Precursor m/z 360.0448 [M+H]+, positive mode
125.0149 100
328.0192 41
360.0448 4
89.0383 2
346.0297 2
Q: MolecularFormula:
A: C18H14ClNO3S
Q: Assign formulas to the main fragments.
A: 328.0192 C17H11ClNO2S+, 125.0149 C7H6Cl+
Q: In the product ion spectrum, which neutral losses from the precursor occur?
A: CH4O (methanol) to 328.0192
Q: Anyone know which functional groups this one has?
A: ester, ketone, methoxy, thioether, benzene ring, aryl chloride
Q: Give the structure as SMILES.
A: COC(=O)C1C(=O)c2ccccc2N=C1SCc1ccccc1Cl
Q: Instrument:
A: Orbitrap ID-X
Q: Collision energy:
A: merged NCE 20/30/60
